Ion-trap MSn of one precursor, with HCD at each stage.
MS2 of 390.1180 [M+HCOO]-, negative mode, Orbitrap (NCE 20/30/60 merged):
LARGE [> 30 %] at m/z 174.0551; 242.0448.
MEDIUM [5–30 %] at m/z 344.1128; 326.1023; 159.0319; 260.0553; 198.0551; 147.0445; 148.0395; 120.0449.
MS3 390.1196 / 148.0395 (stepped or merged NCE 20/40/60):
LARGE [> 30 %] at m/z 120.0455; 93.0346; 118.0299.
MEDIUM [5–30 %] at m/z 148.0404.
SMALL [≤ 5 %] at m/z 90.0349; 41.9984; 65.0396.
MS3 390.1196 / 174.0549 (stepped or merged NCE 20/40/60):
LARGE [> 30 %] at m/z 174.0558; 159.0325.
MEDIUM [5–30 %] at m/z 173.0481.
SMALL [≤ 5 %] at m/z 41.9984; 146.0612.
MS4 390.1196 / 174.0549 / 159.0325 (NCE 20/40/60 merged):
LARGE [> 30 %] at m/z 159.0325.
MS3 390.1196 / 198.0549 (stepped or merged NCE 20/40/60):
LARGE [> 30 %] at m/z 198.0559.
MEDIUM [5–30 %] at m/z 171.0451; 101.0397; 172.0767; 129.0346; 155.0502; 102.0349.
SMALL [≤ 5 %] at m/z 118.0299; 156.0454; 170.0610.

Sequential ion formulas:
C19H20NO8-, minus C11H14O6 gives C8H6NO2-
C19H20NO8-, minus C9H12O6 gives C10H8NO2-, minus CH3 gives C9H5NO2-
C19H20NO8-, minus C7H12O6 gives C12H8NO2-
{"formula": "C18H19NO6", "smiles": "CC1=C(C(=O)OCC2CCCO2)C2(O)C(=O)c3ccccc3C2(O)N1"}
